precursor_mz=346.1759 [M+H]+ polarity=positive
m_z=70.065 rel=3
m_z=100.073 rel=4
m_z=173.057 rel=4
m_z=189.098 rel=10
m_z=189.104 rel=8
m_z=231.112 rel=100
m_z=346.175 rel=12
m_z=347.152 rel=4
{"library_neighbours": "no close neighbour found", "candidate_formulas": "C18H23N3O4 (-0.7 ppm), C10H25ClFN7O3 (-1.5 ppm), C13H24ClN7O2 (+1.8 ppm), C21H25ClFN (+7.7 ppm); 49 CHNOPSFCl formulas within 10 ppm", "formula": "C18H23N3O4", "fragments": "231.112 C13H15N2O2+; 100.073 C5H10NO+; 70.065 C4H8N+", "smiles": "CCCn1c(=O)n(CCC(=O)N2CCCC2C(=O)O)c2ccccc21", "instrument": "Bruker timsTOF Pro 2", "collision_energy": "20 eV", "ccs": "180.4"}
